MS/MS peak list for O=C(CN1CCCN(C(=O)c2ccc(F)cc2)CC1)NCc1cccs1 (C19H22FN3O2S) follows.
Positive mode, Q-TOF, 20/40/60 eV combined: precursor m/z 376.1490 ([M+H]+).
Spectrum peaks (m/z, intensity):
**strong** 123.0245 [C7H4FO+]; 192.0827 [C11H11FNO+]; 376.1496 [C19H23FN3O2S+]; 97.0108 [C5H5S+]; 235.1250 [C13H16FN2O+]
**medium** 95.0295 [C6H4F+]; 180.0827 [C10H11FNO+]; 113.1078 [C6H13N2+]; 278.1306 [C14H17FN3O2+]
**weak** 99.0068; 292.1448; 75.0228 [C6H3+]
Collision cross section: 192.8
